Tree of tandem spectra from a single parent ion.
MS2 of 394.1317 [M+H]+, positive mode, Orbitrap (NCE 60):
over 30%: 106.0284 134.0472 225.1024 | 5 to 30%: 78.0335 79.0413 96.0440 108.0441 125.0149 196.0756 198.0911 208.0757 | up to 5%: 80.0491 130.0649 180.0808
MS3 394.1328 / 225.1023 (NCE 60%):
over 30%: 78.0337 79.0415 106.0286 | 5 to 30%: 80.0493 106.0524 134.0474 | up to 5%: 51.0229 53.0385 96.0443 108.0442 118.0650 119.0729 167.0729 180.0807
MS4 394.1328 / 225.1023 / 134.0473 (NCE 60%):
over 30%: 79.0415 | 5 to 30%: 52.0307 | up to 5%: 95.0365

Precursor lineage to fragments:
C22H21ClN3O2+, minus C8H8ClNO gives C14H13N2O+, minus C7H7 gives C7H6N2O+
Formula	C22H20ClN3O2
Smiles	N(C(=O)c1cccnc1)C(Cc1ccccc1)C(=O)NCc1ccccc1Cl
